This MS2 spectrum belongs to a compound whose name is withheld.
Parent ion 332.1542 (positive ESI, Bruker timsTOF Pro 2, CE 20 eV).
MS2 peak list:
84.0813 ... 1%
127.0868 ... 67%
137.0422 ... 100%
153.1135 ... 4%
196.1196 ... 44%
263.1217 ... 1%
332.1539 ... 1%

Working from [M+H]+: M = 332.1542 - 1.0073 = 331.1469 Da.
Q: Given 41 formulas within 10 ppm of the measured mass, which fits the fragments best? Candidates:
C16H21N5OS +0.7 ppm, 100%
C11H24F2N3O4P -1.0 ppm, 100%
C13H22FN5O2S -2.7 ppm, 100%
C13H19F2N5O3 +4.0 ppm, 100%
C12H21N5O6 -6.8 ppm, 100%
Although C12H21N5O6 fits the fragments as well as C16H21N5OS does, the formula is C16H21N5OS (+0.7 ppm, RDBE 9).
Here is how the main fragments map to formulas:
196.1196 C8H14N5O+, loss of C8H8S
153.1135 C7H13N4+, loss of C9H9NOS
137.0422 C8H9S+, loss of C8H13N5O
127.0868 C6H11N2O+, loss of C10H11N3S
Proposed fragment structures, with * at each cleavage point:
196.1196 *NC(=O)N1CCCC1Cn1ccnn1
153.1135 *N1CCCC1Cn1ccnn1
137.0422 *C1CCCc2sccc21
127.0868 *CC1CCCN1C(=O)N*
Note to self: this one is n1(CC2CCCN2C(=O)NC2CCCc3sccc32)ccnn1, C16H21N5OS.
